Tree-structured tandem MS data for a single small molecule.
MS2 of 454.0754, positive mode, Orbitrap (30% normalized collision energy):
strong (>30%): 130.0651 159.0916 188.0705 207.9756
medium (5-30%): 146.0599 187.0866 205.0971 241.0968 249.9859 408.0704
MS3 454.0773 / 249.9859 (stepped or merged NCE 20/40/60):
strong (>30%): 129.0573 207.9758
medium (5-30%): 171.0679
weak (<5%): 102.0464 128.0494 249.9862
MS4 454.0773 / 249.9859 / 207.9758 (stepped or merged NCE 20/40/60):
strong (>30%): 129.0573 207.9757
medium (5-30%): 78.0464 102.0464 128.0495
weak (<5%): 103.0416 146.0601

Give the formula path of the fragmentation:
C22H21BrN3O3+, minus C11H12N2O2 gives C11H9BrNO+, minus C2H2O gives C9H7BrN+
1. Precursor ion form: [M+H]+
2. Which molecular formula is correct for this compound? C22H20BrN3O3
3. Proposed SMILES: O=C(CCn1ccc2c(Br)cccc21)NC(Cc1c[nH]c2ccccc12)C(=O)O
